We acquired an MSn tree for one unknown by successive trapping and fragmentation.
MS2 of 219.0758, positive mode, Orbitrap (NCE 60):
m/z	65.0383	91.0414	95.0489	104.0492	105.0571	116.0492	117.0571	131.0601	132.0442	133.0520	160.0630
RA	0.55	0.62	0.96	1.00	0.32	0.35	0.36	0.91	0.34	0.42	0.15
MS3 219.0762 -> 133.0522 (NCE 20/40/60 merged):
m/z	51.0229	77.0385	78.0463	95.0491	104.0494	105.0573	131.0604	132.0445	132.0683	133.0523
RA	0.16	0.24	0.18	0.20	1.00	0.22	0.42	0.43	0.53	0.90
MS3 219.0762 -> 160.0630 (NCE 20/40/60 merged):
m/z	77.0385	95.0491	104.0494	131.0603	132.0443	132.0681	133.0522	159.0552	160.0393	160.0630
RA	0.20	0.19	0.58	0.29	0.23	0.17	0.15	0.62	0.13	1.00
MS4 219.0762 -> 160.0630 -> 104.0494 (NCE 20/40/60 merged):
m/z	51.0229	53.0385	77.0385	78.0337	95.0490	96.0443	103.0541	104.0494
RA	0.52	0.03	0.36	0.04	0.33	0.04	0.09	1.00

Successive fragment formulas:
C11H11N2O3+ -(C2H3O2)-> C9H8N2O+
Ion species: [M+H]+. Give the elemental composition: C11H10N2O3. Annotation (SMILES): COc1c(C(=O)O)cnn1-c1ccccc1.
